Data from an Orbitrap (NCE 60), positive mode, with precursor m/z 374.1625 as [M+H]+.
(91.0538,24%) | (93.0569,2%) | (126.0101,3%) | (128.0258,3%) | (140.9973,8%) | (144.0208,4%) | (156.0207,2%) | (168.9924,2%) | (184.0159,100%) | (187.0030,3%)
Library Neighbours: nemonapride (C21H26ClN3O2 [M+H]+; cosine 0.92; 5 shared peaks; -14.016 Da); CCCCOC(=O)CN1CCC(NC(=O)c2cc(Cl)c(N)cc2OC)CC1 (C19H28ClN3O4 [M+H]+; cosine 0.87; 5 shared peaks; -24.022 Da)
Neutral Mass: 373.1557
Candidate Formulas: C20H24ClN3O2 (-1.3 ppm), C18H28FNO2S2 (+1.8 ppm), C12H26Cl2FN7O (-2.1 ppm), C14H29Cl2N3O4 (+4.6 ppm), C21H27NOS2 (+4.9 ppm); 36 CHNOPSFCl formulas within 5 ppm
Formula: C20H24ClN3O2
Fragments: 184.0159 C8H7ClNO2+; 144.0208 C6H7ClNO+; 91.0538 C7H7+
Name: Clebopride
Smiles: C1CN(Cc2ccccc2)CCC1NC(=O)c1cc(Cl)c(N)cc1OC
